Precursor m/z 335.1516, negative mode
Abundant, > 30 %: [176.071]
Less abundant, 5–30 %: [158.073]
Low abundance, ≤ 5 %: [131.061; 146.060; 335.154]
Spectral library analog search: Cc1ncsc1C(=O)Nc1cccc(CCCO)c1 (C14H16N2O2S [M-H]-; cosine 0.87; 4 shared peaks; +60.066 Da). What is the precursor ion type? [M-H]-. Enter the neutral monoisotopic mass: 336.1586. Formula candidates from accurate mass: C19H20N4O2 (+0.7 ppm), C11H21F5N4O2 (+1.2 ppm), C19H28OS2 (+2.1 ppm); 44 CHNOPSFCl formulas within 10 ppm. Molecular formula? C19H20N4O2. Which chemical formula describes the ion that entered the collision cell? C19H19N4O2-. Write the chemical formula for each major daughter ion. 176.071 C10H10NO2-, 158.073 C9H8N3-, 131.061 C8H7N2-. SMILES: c1(NC(=O)NC(CCO)c2ccccc2)cnn(-c2ccccc2)c1. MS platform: Bruker timsTOF Pro 2. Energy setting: 20 eV. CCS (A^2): 189.7.
